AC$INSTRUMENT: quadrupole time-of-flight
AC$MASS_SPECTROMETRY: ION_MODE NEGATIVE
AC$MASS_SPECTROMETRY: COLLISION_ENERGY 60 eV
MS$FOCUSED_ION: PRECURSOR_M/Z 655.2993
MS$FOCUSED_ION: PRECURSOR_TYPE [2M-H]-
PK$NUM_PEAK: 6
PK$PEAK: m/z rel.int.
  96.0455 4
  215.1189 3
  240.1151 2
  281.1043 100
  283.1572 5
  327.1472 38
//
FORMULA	C17H20N4O3
SMILES	O=C(O)C1CCC(C(=O)NCc2ccc(Cn3cccn3)cc2)N1
